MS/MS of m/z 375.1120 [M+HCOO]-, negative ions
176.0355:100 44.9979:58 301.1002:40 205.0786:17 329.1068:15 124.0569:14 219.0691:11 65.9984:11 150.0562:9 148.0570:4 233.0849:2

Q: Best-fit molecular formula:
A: C16H15FN4O3
Q: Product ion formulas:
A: 329.1068 C16H14FN4O3-; 219.0691 C10H8FN4O-; 124.0569 C7H7FN-
Q: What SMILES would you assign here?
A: Cc1c(F)cccc1NC(=O)c1cn(CC(O)c2ccco2)nn1
Q: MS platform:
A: Orbitrap ID-X
Q: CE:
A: NCE 20
